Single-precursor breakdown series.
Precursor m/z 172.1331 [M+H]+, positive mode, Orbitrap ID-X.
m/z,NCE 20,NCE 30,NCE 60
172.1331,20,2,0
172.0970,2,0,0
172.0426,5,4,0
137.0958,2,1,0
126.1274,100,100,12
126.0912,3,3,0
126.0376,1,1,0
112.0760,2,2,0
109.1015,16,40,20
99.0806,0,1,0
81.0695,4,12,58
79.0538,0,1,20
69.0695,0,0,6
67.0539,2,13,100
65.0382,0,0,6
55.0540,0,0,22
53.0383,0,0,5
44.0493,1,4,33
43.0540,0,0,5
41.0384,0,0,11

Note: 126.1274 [C8H16N+] is the top peak at low CE, replaced by 67.0539 [C5H7+] once the energy is high.
Q: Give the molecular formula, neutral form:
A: C9H17NO2
Q: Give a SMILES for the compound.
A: C1(C(C)(N)C(=O)O)CCCCC1
